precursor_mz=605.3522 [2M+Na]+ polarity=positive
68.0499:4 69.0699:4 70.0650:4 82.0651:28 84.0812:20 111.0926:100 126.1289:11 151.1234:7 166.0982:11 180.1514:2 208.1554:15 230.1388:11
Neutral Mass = 291.1808
Formula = C13H21N7O
Precursor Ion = C26H42N14NaO2+
Smiles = CCCCn1nnnc1CN1CCCC1c1noc(C)n1
Instrument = Bruker timsTOF Pro 2
Collision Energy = 60 eV
Ccs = 238.8
